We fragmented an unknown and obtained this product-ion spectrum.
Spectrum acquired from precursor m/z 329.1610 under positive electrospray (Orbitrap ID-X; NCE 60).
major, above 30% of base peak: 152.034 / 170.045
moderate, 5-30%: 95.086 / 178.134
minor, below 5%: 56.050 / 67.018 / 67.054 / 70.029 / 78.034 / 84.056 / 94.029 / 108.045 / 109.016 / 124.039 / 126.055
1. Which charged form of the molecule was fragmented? [M+H]+
2. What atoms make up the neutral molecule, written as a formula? C17H20N4O3
3. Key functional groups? amide; methoxy; pyridine; pyrazole
4. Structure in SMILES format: COc1cc[nH]c(=O)c1C(=O)Nc1cc(C2CC3CCC2C3)[nH]n1
